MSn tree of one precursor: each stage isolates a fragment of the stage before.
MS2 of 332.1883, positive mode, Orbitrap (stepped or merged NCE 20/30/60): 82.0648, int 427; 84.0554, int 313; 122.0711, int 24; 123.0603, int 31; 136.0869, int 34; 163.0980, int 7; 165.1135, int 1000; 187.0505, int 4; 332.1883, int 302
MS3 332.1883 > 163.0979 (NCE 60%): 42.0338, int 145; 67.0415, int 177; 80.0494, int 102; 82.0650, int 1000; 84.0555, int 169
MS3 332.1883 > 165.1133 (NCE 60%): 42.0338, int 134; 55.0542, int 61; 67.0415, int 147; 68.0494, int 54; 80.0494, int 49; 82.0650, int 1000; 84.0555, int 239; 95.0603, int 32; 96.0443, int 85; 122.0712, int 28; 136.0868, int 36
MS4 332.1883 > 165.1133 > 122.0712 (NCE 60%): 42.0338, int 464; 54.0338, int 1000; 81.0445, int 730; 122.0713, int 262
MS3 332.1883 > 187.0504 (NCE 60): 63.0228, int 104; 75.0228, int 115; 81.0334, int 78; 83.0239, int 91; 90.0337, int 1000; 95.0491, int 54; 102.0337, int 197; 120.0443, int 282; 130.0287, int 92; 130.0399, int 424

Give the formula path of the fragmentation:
C17H23FN5O+ -(C9H12FNO)-> C8H11N4+
C17H23FN5O+ -(C9H10FNO)-> C8H13N4+ -(C2H5N)-> C6H8N3+
Q: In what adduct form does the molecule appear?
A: [M+H]+
Q: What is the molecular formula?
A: C17H22FN5O
Q: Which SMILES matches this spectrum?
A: C1CN(CC(=O)NCc2ccc(C)c(F)c2)CC1c1n[nH]c(C)n1
